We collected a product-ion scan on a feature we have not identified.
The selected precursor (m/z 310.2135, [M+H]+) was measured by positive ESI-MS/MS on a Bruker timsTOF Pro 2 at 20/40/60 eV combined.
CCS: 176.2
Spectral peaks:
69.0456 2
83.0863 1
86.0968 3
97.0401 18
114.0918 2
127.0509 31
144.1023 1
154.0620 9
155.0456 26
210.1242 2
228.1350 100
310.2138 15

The [M+H]+ assignment implies a neutral mass of 310.2135 - 1.0073 = 309.2062 Da.
How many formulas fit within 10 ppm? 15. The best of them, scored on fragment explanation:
C14H32NO4P -2.2 ppm, 99%
C16H27N3O3 +3.2 ppm, 100%
C11H28ClN7O +5.9 ppm, 90%
Second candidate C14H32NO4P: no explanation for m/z 69.0456. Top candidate C16H27N3O3: C3H5N2+.
Note: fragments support C16H27N3O3 best. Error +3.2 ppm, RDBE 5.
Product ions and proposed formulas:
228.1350 C10H18N3O3+, loss of C6H10
155.0456 C6H7N2O3+, loss of C10H21N
154.0620 C6H8N3O2+, loss of C10H20O
127.0509 C5H7N2O2+, loss of C11H21NO
97.0401 C4H5N2O+, loss of C12H23NO2
Assigned: N-cyclohexyl-2-[(3-methyl-1,2,4-oxadiazol-5-yl)methoxy]-N-(2-methylpropyl)acetamide / C16H27N3O3 / Cc1noc(COCC(=O)N(CC(C)C)C2CCCCC2)n1
